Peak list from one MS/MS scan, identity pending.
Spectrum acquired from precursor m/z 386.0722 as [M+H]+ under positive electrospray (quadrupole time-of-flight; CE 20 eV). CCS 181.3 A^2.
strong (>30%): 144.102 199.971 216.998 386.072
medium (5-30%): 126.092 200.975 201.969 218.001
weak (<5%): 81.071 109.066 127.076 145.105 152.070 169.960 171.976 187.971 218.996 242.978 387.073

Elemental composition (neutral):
C15H20BrN3O4
Please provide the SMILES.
COc1ncc(Br)cc1CNC(=O)NC1CCC(C(=O)O)CC1
